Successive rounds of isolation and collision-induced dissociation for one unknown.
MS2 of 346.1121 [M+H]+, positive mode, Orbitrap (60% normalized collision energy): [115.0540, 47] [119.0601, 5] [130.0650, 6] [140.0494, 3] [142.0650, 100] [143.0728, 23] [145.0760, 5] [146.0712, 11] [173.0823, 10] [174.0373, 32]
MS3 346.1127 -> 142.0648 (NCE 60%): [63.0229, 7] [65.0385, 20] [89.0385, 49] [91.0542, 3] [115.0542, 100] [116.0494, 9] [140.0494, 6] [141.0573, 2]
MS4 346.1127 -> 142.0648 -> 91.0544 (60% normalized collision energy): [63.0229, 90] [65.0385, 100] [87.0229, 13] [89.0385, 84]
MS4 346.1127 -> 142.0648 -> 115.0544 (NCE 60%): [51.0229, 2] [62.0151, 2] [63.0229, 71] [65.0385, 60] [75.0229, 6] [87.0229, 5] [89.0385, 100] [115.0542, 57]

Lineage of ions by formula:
C19H16N5S+ -(C9H8N4S)-> C10H8N+ -(C3HN)-> C7H7+
C19H16N5S+ -(C9H8N4S)-> C10H8N+ -(CHN)-> C9H7+
Formula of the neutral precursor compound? C19H15N5S
SMILES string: Cn1c2ccccc2n2c(SCc3cnc4ccccc4c3)nnc12
